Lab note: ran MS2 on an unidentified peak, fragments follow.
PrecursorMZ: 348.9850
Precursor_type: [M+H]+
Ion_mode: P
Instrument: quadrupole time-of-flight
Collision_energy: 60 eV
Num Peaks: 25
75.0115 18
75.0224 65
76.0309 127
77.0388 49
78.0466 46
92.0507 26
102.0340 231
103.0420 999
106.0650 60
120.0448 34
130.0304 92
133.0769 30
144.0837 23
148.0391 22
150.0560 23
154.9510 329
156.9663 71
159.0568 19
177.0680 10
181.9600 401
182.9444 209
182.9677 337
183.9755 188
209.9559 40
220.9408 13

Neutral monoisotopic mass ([M+H]+): 348.9850 - 1.0073 = 347.9777 Da
Elemental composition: C11H13BrN2O4S, -0.6 ppm, RDBE 6.
Assign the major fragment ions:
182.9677 C7H6BrN+, loss of C4H8NO4S
182.9444 C7H4BrO+, loss of C4H10N2O3S
181.9600 C7H5BrN+, loss of C4H9NO4S
103.0420 C7H5N+, loss of C4H9BrNO4S
102.0340 C7H4N+, loss of C4H10BrNO4S
Give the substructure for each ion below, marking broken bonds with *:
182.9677 *Nc1cc(*)c(C)c(Br)c1
181.9600 *Nc1cc(*)c(C)c(Br)c1
Solution: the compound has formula C11H13BrN2O4S and SMILES Cc1c(Br)cc(NS(=O)(=O)N2CCC2)cc1C(=O)O.
